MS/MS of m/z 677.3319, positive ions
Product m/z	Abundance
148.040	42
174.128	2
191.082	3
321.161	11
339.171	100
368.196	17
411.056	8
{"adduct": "[2M+H]+", "formula": "C20H22N2O3", "smiles": "NC(=O)c1ccc(C(=O)N2CCC(c3ccccc3)C(CO)C2)cc1", "instrument": "Bruker timsTOF Pro 2", "collision_energy": "stepped 20/40/60 eV", "ccs": "261.8"}
